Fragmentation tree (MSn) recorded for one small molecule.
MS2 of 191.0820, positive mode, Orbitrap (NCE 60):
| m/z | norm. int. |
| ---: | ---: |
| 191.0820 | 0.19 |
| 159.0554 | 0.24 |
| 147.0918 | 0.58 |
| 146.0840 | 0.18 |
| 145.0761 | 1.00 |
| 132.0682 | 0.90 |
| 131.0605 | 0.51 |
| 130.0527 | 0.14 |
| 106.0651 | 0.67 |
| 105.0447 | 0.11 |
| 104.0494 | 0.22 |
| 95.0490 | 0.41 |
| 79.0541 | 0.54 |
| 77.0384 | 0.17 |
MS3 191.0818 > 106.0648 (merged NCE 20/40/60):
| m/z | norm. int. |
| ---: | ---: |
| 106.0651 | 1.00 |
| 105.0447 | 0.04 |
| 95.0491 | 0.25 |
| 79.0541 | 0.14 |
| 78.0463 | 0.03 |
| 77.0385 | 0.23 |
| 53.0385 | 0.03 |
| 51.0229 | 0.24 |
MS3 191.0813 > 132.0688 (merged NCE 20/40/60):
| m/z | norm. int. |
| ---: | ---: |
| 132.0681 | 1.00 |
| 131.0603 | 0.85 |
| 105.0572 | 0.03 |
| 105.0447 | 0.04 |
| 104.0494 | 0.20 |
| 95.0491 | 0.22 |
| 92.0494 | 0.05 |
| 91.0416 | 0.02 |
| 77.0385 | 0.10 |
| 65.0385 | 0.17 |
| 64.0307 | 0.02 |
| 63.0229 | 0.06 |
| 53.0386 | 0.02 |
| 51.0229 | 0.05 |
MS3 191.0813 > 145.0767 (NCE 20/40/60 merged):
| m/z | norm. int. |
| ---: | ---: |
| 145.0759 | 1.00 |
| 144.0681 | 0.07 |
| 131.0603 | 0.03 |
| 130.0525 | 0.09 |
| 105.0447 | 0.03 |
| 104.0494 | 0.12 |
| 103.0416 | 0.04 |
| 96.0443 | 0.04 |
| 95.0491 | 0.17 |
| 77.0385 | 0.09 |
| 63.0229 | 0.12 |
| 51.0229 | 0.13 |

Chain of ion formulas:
C10H11N2O2+ -(C2H3O2)-> C8H8N2+
C10H11N2O2+ -(CH2O2)-> C9H9N2+
{"adduct": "[M+H]+", "formula": "C10H10N2O2", "smiles": "Cc1nc2ccc(C(=O)O)cc2n1C"}
